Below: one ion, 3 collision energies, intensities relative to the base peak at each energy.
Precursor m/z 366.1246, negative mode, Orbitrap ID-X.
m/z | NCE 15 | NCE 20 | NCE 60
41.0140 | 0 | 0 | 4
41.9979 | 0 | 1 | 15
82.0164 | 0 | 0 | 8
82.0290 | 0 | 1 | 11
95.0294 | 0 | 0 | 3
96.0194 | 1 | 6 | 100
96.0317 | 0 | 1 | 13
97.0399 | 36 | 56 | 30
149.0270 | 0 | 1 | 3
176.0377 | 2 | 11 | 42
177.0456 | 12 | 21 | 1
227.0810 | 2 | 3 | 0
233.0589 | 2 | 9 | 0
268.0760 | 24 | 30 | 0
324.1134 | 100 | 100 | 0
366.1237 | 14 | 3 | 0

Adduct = [M-H]-
Formula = C20H18FN3O3
Smiles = Cc1cc(NC(=O)C(Cc2ccccc2)NC(=O)c2ccc(F)cc2)no1
